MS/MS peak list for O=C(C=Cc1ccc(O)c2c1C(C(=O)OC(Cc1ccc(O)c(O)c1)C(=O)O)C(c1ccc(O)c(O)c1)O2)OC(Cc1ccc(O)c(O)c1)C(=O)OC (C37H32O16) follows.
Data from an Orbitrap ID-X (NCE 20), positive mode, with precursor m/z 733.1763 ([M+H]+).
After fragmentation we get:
strong (>30%): 195.0653 [C10H11O4+] 295.0607 [C17H11O5+] 323.0555 [C18H11O6+]
medium (5-30%): 135.0441 [C8H7O2+] 153.0547 [C8H9O3+] 163.0391 [C9H7O3+] 507.1295 [C27H23O10+] 535.1236 [C28H23O11+]
weak (<5%): 181.0496 [C9H9O4+] 213.0191 [C12H5O4+] 341.0658 [C18H13O7+] 365.0650 [C20H13O7+]
